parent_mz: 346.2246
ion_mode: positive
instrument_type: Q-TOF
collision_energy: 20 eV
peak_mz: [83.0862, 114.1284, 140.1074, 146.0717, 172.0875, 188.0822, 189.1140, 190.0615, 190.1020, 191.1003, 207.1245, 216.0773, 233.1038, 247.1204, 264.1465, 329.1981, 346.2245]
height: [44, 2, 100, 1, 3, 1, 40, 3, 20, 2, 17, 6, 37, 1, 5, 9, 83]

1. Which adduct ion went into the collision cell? [M+H]+
2. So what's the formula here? C18H27N5O2
3. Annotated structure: C1CN(C(=O)N(C)C2CCCCC2)CCN1c1ncccc1C(N)=O
